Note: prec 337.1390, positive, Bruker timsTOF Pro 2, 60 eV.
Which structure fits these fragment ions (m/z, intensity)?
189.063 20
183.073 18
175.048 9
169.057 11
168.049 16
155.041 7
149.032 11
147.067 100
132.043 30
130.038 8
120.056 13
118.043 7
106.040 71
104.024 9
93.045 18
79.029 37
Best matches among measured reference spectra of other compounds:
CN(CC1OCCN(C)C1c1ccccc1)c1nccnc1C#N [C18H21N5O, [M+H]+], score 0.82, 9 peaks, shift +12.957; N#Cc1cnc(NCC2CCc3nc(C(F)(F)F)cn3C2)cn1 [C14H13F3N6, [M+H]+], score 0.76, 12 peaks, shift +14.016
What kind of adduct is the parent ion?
[M+H]+
MONOISOTOPIC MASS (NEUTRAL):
336.1310
Possible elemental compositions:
C12H24F4N2S2 (+0.1 ppm), C15H15F3N6 (+2.1 ppm), C12H19F3N6S (-8.0 ppm), C17H18F2N2O3 (+9.4 ppm), C14H23Cl2FN4 (+9.9 ppm); 64 CHNOPSFCl formulas within 10 ppm
Top-ranked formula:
C15H15F3N6
Label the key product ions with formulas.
189.063 C8H8F3N2+; 183.073 C9H9F2N2+; 147.067 C7H7N4+; 132.043 C6H4N4+; 120.056 C6H6N3+; 106.040 C5H4N3+; 93.045 C5H5N2+; 79.029 C4H3N2+
Anyone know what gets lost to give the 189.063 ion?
C7H8N4
Any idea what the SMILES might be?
CN(CC1CCc2nc(C(F)(F)F)cn2C1)c1nccnc1C#N
